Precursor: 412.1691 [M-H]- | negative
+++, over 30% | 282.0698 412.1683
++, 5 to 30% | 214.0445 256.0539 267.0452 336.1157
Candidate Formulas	C13H27N5O10 (+1.4 ppm), C22H27N3O3S (-2.3 ppm), C14H26ClF6N5 (-4.2 ppm), C17H30F3N3OS2 (-4.5 ppm); 60 CHNOPSFCl formulas within 5 ppm
Formula	C22H27N3O3S
Precursor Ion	C22H26N3O3S-
Fragments	282.0698 C15H12N3OS-, 256.0539 C13H10N3OS-, 214.0445 C11H8N3S-
Rdbe	11
Groups	methoxy, benzene ring, pyridine, thiazole
Smiles	n1(C)c(=O)cc(NC2CCC(OCCOC)CC2)c2cc(-c3cncs3)ccc21
Name	CD38 inhibitor 1
Instrument	Orbitrap ID-X
Collision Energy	NCE 20/45/60 merged
